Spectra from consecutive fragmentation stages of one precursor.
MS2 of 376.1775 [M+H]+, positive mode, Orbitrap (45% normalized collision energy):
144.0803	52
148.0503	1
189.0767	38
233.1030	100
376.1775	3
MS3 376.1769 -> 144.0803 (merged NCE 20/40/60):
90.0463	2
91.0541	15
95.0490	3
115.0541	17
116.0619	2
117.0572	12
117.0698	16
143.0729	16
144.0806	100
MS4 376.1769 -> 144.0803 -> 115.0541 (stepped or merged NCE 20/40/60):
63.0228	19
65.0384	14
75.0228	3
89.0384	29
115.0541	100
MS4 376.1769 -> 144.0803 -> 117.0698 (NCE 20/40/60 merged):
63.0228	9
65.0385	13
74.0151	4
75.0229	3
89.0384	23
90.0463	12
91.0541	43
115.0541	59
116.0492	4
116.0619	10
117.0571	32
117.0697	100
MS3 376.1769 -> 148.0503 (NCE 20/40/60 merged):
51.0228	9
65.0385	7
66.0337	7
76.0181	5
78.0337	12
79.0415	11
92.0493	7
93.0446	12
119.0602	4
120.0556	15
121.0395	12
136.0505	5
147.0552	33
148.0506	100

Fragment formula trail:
C21H22N5O2+ -(C11H12N4O2)-> C10H10N+ -(CH3N)-> C9H7+
C21H22N5O2+ -(C11H12N4O2)-> C10H10N+ -(CHN)-> C9H9+
C21H22N5O2+ -(C14H16N2O)-> C7H6N3O+
formula: C21H21N5O2
smiles: O=c1c2cnc(N3CCOCC3)nc2ccn1CCc1c[nH]c2ccccc12
